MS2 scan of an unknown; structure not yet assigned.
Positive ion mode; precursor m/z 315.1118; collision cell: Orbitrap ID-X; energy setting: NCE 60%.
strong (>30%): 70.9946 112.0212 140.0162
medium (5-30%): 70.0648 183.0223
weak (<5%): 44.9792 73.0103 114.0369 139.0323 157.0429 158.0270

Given [M+H]+, one obtains M = 315.1118 - 1.0073 = 314.1045 Da.
27 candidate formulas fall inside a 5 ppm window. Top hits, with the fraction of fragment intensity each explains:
C10H20F2N4OS2 -0.4 ppm, 57%
C12H18N4O4S -1.1 ppm, 100%
C12H24ClFN2S2 -2.6 ppm, 60%
C13H19FN4S2 +3.2 ppm, 58%
C9H19FN4O5S -4.8 ppm, 58%
Only C12H18N4O4S explains m/z 183.0223, assigning it to C7H7N2O2S+; C12H24ClFN2S2 does not.
Most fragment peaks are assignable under C12H18N4O4S, so it is kept (-1.1 ppm, RDBE 6).
Fragment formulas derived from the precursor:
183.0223 C7H7N2O2S+, loss of C5H12N2O2
140.0162 C6H6NOS+, loss of C6H13N3O3
114.0369 C5H8NS+, loss of C7H11N3O4
112.0212 C5H6NS+, loss of C7H13N3O4
70.0648 C4H8N+, loss of C8H11N3O4S
Answer: C12H18N4O4S, Cc1nc(C)c(C(=O)NC(CCCNC(N)=O)C(=O)O)s1
